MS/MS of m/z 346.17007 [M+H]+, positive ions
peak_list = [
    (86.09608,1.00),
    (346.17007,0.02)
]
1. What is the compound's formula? C17H23N5OS
2. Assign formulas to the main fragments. 86.09608 C5H12N+
3. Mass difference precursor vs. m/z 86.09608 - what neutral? C12H12N4OS
4. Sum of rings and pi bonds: 9
5. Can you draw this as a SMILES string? CCC(Oc1ccccc1)c1nn2c(CN(CC)CC)nnc2s1
6. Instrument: Orbitrap ID-X
7. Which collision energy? NCE 20%
